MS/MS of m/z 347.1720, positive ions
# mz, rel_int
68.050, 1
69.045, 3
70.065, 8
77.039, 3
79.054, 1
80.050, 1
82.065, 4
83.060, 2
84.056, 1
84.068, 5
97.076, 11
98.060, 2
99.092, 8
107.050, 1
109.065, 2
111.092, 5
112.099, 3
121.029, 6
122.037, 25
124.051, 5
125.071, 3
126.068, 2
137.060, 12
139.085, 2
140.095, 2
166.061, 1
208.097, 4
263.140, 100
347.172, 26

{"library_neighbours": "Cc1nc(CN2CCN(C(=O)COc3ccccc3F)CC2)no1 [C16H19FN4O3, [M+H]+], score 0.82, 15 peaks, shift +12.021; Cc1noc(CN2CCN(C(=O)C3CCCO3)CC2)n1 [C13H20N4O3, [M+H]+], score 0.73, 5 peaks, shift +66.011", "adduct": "[M+H]+", "candidate_formulas": "C17H22N4O4 (+1.8 ppm), C15H24F2N4OS (+2.4 ppm), C20H21F3N2 (-2.8 ppm), C22H22N2O2 (-9.8 ppm); 53 CHNOPSFCl formulas within 10 ppm", "formula": "C17H22N4O4", "precursor_ion": "C17H23N4O4+", "rdbe": "9", "smiles": "COc1ccccc1OCC(=O)N1CCN(Cc2noc(C)n2)CC1", "name": "2-(2-methoxyphenoxy)-1-{4-[(5-methyl-1,2,4-oxadiazol-3-yl)methyl]piperazin-1-yl}ethan-1-one", "instrument": "Bruker timsTOF Pro 2", "collision_energy": "stepped 20/40/60 eV", "ccs": "176.3"}
